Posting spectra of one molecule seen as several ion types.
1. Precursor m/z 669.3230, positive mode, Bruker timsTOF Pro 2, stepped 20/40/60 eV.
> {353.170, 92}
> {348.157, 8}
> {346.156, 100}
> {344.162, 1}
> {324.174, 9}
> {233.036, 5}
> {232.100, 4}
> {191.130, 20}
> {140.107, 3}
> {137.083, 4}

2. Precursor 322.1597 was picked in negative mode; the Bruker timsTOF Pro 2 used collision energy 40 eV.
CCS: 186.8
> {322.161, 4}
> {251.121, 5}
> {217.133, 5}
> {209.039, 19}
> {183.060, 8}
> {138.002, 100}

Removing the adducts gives 323.1669 from 669.3230 as [2M+Na]+; 323.1670 from 322.1597 as [M-H]-.
{"formula": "C16H25N3O2S", "fragments": "from the [M-H]- precursor, 251.121 C13H19N2OS-, 209.039 C9H9N2O2S-, 183.060 C8H11N2OS-, 138.002 C6H4NOS-", "smiles": "CCNC(=O)c1cc(NC(=O)N2CCCCCCC2)c(C)s1", "name": "N-[5-(ethylcarbamoyl)-2-methylthiophen-3-yl]azocane-1-carboxamide"}
